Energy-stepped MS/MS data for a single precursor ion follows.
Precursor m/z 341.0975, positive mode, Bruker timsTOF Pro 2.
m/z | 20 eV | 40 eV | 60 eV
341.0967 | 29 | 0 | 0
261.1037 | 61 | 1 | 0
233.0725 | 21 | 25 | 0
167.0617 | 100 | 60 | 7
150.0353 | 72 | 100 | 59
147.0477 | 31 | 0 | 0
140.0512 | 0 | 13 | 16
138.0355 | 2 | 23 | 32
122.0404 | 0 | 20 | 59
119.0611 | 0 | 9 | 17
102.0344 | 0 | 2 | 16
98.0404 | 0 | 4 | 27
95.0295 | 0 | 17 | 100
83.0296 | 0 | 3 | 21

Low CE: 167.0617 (C8H8FN2O+) most intense. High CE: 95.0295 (C6H4F+) most intense.
Q: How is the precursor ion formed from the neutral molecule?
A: [M+H]+
Q: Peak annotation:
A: 261.1037 C14H14FN2O2+, 233.0725 C12H10FN2O2+, 167.0617 C8H8FN2O+, 147.0477 C6H11O2S+, 95.0295 C6H4F+, 83.0296 C5H4F+
Q: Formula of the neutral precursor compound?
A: C15H17FN2O4S
Q: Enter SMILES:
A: CS(=O)(=O)CC1(Cc2nc(COc3cccc(F)c3)no2)CC1
